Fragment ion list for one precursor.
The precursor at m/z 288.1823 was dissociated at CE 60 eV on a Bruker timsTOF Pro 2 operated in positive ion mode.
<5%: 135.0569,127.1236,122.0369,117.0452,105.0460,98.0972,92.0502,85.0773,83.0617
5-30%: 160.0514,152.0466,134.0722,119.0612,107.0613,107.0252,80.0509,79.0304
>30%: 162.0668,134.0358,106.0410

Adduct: [M+H]+
Neutral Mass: 287.1746
Formula: C15H21N5O
Smiles: O=C(Nc1cnc(C2CC2)nc1)N1CCN(C2CC2)CC1
